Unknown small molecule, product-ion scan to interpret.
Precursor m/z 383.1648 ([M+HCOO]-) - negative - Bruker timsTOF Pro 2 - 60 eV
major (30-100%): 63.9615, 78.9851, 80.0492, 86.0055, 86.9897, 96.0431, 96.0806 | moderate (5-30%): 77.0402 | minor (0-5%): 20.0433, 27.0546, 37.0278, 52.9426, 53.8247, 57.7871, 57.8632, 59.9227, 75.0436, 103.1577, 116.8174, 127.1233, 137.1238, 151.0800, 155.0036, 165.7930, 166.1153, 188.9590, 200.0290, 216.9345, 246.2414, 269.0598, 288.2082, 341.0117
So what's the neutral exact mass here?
338.1664
What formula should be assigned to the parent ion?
C18H27N2O5S-
What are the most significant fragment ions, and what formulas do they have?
96.0806 C6H10N-; 86.0055 C3H4NS-; 80.0492 C5H6N-; 78.9851 CH3O2S-; 63.9615 O2S-
Peak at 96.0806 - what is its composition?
C6H10N-
Neutral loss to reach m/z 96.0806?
C12H17NO5S
What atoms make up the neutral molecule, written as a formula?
C17H26N2O3S
Ring/double-bond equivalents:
6
Structural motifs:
sulfone, urea, benzene ring
What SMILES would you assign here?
C(=O)(NCC1CS(=O)(=O)C1)NC(CC(C)(C)C)c1ccccc1
